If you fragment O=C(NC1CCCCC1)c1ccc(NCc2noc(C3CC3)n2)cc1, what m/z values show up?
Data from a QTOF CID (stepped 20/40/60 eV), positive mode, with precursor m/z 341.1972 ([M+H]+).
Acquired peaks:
# +++ (30-100%)
132.0448 [C8H6NO+] 149.0714 [C8H9N2O+] 231.1498 [C14H19N2O+] 242.0928 [C13H12N3O2+] 341.1979 [C19H25N4O2+]
# ++ (5-30%)
106.0655 [C7H8N+] 148.0873 [C8H10N3+]
